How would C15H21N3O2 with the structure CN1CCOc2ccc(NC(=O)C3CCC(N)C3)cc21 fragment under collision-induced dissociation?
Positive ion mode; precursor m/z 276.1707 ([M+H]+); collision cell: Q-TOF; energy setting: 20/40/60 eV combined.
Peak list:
67.0548:3 69.0707:3 84.0815:4 92.0501:2 112.0761:22 120.0449:4 120.0687:5 135.0557:4 135.0921:18 137.0714:6 148.0758:11 150.0793:6 163.0870:3 165.1026:100 258.1606:7 276.1711:22
CCS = 171.5
